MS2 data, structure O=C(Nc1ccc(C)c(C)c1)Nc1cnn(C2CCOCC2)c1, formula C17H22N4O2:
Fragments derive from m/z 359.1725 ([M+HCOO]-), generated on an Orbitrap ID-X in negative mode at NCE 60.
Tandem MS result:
mz = { 44.9979, 108.0203, 120.0819 };
i = { 76, 29, 100 };
